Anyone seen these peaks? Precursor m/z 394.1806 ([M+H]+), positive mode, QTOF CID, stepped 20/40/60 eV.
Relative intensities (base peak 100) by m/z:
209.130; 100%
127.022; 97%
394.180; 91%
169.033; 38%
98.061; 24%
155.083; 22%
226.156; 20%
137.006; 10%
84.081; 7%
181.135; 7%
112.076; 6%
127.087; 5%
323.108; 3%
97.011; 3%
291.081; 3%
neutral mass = 393.1722
precursor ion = C19H28N3O4S+
diagnostic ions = 84.081 = tetrahydropyridinium (piperidine type)
formula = C19H27N3O4S
groups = ester, amide, methoxy, urea, piperidine, pyrrolidine, thiophene
smiles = COC(=O)CC(NC(=O)C1CCCN(C(=O)N2CCCC2)C1)c1cccs1
name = methyl 3-{[1-(pyrrolidine-1-carbonyl)piperidin-3-yl]formamido}-3-(thiophen-2-yl)propanoate
